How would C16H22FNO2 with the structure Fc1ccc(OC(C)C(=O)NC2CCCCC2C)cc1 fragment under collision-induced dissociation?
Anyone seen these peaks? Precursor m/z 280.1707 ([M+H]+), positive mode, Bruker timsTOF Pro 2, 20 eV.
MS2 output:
74.0605 = 10% [C3H8NO+] / 97.1016 = 24% [C7H13+] / 139.0560 = 100% [C8H8FO+] / 140.1440 = 25% [C9H18N+] / 168.1384 = 5% [C10H18NO+] / 169.1464 = 13% [C10H19NO+] / 184.0774 = 56% [C9H11FNO2+] / 280.1713 = 58% [C16H23FNO2+]
CCS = 169.1
